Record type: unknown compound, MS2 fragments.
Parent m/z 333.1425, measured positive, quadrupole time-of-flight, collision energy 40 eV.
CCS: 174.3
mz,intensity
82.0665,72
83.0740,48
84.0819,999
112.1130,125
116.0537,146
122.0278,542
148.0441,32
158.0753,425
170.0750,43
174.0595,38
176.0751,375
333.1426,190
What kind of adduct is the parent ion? [M+H]+
Exact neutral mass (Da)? 332.1341
Parent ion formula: C13H25N4O2S2+
Top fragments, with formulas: 158.0753 C6H12N3S+, 122.0278 C3H8NO2S+, 84.0819 C5H10N+
Characteristic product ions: 84.0819 = tetrahydropyridinium (piperidine type)
Chemical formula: C13H24N4O2S2
Double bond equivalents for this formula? 4
Substructure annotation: aniline nitrogen; sulfonamide; piperidine
SMILES: CCS(=O)(=O)N1CCC(Nc2nc(C(C)(C)C)ns2)CC1
